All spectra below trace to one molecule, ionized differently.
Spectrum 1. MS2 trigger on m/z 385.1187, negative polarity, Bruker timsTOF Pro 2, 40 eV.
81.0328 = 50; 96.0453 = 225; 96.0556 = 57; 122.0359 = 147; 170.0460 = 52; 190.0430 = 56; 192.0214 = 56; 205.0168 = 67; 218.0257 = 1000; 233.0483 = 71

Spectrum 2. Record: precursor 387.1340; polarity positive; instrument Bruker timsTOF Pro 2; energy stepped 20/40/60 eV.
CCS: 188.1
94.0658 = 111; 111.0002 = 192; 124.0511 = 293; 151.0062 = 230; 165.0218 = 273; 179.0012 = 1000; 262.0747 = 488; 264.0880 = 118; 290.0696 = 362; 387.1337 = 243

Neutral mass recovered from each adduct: 386.1260 from 385.1187 as [M-H]-, 386.1267 from 387.1340 as [M+H]+.
Formula: C18H19ClN6O2
Fragments: from the [M-H]- precursor, 233.0483 C12H10ClN2O-, 205.0168 C10H6ClN2O-, 122.0359 C5H4N3O-, 96.0556 C4H6N3-, 96.0453 C5H6NO-
Smiles: Cn1cc(NC(=O)N2CCCC(c3nc(-c4ccc(Cl)cc4)no3)C2)cn1
Name: 3-[3-(4-chlorophenyl)-1,2,4-oxadiazol-5-yl]-N-(1-methyl-1H-pyrazol-4-yl)piperidine-1-carboxamide
